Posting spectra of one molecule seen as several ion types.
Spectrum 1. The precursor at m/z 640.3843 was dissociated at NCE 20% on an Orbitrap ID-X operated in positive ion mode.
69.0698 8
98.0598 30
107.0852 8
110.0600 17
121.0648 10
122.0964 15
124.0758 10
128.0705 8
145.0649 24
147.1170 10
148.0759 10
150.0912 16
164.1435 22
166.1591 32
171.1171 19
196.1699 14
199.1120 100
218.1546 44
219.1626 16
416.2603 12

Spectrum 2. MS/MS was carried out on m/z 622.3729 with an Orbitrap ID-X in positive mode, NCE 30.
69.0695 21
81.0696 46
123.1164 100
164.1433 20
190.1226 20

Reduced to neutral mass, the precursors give 639.3770 from 640.3843 as [M+H]+; 639.3762 from 622.3729 as [M+H-H2O]+.
1. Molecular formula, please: C37H53NO8
2. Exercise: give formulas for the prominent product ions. from the [M+H-H2O]+ precursor, 190.1226 C12H16NO+; 164.1433 C11H18N+; 123.1164 C9H15+; 81.0696 C6H9+; 69.0695 C5H9+
3. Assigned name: Moxidectin
4. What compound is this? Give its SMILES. CON=C1CC2(CC3CC(CC=C(C)CC(C)C=CC=C4COC5C(O)C(C)=CC(C(=O)O3)C45O)O2)OC(C(C)=CC(C)C)C1C
